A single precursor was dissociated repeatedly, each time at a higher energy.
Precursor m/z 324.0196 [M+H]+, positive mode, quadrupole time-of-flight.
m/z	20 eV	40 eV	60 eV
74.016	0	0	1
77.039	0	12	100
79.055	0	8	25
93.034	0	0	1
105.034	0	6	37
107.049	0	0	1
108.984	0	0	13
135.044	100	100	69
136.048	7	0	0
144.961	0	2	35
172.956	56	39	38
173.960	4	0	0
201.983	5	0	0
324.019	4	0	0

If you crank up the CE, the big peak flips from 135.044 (C8H7O2+) to 77.039 (C6H5+).
Fragments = 172.956 C7H3Cl2O+, 144.961 C6H3Cl2+, 135.044 C8H7O2+, 108.984 C6H2Cl+, 105.034 C7H5O+, 79.055 C6H7+, 77.039 C6H5+
Formula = C15H11Cl2NO3
Smiles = O=C(NCc1cccc2c1OCO2)c1c(Cl)cccc1Cl
